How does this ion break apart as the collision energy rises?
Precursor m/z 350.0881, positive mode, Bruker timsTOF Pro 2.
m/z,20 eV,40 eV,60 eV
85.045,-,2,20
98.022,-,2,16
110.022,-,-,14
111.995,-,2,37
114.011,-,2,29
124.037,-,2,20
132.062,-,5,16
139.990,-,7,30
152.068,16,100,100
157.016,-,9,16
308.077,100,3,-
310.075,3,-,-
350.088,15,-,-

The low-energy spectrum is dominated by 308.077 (C12H14ClF3N3O+), the high-energy spectrum by 152.068 (C6H9F3N+).
{"adduct": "[M+H]+", "fragments": "308.077 C12H14ClF3N3O+; 157.016 C6H6ClN2O+; 152.068 C6H9F3N+; 139.990 C6H3ClNO+; 132.062 C6H8F2N+; 124.037 C4H5F3N+; 110.022 C3H3F3N+; 98.022 C2H3F3N+", "formula": "C14H15ClF3N3O2", "smiles": "CC(=O)N1CC(NC(=O)c2ccncc2Cl)CCC1C(F)(F)F"}
